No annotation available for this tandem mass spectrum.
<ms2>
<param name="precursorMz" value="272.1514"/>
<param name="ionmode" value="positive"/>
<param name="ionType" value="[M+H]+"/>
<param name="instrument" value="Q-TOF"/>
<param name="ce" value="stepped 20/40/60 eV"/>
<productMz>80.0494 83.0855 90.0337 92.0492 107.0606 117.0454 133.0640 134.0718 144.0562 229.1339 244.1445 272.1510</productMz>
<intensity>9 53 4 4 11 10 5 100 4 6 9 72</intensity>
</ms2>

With [M+H]+ as the ion type, we get M = 272.1514 - 1.0073 = 271.1441.
The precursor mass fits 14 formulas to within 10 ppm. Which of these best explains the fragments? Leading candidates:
C11H18FN5O2 -1.2 ppm, 94%
C6H19ClFN9 +1.9 ppm, 78%
C14H17N5O +3.0 ppm, 100%
C12H22N3O2P -3.1 ppm, 94%
C11H21N5OS -9.4 ppm, 87%
Final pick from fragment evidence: C14H17N5O, at +3.0 ppm, RDBE 9.
Diagnostic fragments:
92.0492 C6H6N+, loss of C8H12N4O
90.0337 C6H4N+, loss of C8H14N4O
83.0855 C6H11+, loss of C8H7N5O
80.0494 C5H6N+, loss of C9H12N4O
What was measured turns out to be O=C(Nc1cccc(-n2cnnn2)c1)C1CCCCC1, i.e. C14H17N5O.
